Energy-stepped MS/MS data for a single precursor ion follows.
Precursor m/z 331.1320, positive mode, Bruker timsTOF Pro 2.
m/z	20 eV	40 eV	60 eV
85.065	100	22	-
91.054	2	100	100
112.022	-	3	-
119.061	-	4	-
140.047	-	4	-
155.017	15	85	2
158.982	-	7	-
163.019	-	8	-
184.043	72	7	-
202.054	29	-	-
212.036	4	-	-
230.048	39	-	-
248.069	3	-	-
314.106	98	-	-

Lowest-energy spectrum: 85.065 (C5H9O+) on top. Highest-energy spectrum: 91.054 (C7H7+) on top.
{"adduct": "[M+NH4]+", "fragments": "314.106 C14H20NO5S+; 230.048 C9H12NO4S+; 202.054 C8H12NO3S+; 184.043 C8H10NO2S+; 155.017 C7H7O2S+; 91.054 C7H7+; 85.065 C5H9O+", "formula": "C14H19NO5S", "smiles": "O=C(CNS(=O)(=O)c1ccc(C)cc1)OCC1CCOC1"}
